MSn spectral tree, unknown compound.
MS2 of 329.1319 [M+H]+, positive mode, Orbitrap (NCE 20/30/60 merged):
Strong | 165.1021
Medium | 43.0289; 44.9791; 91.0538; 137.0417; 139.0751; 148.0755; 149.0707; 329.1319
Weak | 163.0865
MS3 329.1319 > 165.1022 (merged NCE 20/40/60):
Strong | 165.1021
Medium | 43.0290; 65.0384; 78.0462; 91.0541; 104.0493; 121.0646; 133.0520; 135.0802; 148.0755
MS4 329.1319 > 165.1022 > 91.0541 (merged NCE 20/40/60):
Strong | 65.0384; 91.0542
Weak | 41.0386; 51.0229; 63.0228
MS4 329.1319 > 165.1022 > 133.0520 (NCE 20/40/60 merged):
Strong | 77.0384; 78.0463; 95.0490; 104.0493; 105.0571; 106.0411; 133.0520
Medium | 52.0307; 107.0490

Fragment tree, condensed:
C18H21N2O2S+ -(C9H8OS)-> C9H13N2O+ -(C2H6N2O)-> C7H7+
C18H21N2O2S+ -(C9H8OS)-> C9H13N2O+ -(CH6N)-> C8H7NO+
Elemental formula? C18H20N2O2S. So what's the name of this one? N'-(3-methoxy-4-methylbenzylidene)-2-[(2-methylphenyl)sulfanyl]acetohydrazide. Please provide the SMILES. COc1cc(C=NNC(=O)CSc2ccccc2C)ccc1C.
